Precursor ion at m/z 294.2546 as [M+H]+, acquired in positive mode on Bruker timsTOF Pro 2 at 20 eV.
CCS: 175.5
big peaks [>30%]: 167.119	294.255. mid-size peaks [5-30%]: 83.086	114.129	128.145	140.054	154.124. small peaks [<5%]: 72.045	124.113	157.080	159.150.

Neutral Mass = 293.2467
Precursor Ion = C17H32N3O+
Fragments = 167.119 C9H15N2O+; 154.124 C9H16NO+; 128.145 C8H18N+; 114.129 C7H16N+; 83.086 C6H11+
Formula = C17H31N3O
Rdbe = 4
Groups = tertiary amine, urea, piperidine
Smiles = C=CCN1CCC(NC(=O)N(CC)C2CCCCC2)CC1
